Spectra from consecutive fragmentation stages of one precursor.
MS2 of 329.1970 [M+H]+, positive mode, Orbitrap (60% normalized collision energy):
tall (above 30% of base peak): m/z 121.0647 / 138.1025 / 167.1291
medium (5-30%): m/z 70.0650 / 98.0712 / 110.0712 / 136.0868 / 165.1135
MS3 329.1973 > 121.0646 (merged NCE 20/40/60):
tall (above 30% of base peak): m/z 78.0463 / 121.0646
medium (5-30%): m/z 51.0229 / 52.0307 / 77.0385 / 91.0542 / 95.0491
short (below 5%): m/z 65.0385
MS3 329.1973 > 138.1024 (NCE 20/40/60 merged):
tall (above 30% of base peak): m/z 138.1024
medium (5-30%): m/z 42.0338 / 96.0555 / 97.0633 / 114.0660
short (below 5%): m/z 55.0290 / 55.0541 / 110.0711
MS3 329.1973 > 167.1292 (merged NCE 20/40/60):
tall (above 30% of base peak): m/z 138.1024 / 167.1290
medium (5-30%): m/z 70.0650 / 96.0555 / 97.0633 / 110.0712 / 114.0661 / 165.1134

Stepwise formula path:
C18H25N4O2+ -(C10H16N4O)-> C8H9O+
C18H25N4O2+ -(C11H13NO2)-> C7H12N3+
C18H25N4O2+ -(C10H10O2)-> C8H15N4+
{"formula": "C18H24N4O2", "smiles": "COc1ccc(CCC(=O)N2CCCC(c3n[nH]c(C)n3)C2)cc1", "name": "3-(4-METHOXYPHENYL)-1-[3-(5-METHYL-4H-1,2,4-TRIAZOL-3-YL)PIPERIDIN-1-YL]PROPAN-1-ONE"}
